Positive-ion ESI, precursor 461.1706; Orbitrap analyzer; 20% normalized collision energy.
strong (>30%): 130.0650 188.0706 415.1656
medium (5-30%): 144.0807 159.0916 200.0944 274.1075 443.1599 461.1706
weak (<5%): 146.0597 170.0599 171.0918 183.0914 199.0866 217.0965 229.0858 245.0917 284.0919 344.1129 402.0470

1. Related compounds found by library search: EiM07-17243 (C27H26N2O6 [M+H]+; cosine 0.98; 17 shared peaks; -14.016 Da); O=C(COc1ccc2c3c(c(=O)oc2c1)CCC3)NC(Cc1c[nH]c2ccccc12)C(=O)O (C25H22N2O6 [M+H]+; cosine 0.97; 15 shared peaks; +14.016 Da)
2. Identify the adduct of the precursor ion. [M+H]+
3. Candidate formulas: C26H24N2O6 (-0.2 ppm), C20H33N2O4PS2 (+3.0 ppm), C16H30F5O7P (-3.5 ppm), C25H27F2O4P (+4.0 ppm); 138 CHNOPSFCl formulas within 5 ppm
4. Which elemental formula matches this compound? C26H24N2O6
5. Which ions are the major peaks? 415.1656 C25H23N2O4+; 188.0706 C11H10NO2+; 130.0650 C9H8N+
6. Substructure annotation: carboxylic acid, amide, benzene ring, indole
7. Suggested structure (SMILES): Cc1c(OCC(=O)NC(Cc2c[nH]c3ccccc23)C(=O)O)ccc2c3c(c(=O)oc12)CCC3
8. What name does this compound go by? EiM07-17170
